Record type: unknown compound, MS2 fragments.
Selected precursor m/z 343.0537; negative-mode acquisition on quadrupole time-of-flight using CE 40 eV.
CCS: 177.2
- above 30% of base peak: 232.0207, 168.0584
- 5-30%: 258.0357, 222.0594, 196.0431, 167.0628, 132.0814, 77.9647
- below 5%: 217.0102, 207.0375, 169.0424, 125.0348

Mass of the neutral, [M-H]- basis: 343.0537 + 1.0073 = 344.0610 Da
122 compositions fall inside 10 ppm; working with C14H17ClN2O4S (+3.5 ppm; RDBE 7).
Main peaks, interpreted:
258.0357 C11H13ClNO2S-, loss of C3H3NO2
232.0207 C9H11ClNO2S-, loss of C5H5NO2
222.0594 C11H12NO2S-, loss of C3H4ClNO2
196.0431 C9H10NO2S-, loss of C5H6ClNO2
77.9647 NO2S-, loss of C14H16ClNO2
Best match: CC(C)c1ccc(Cl)c(S(=O)(=O)NC2CC(=O)N(C)C2=O)c1 [C14H17ClN2O4S]
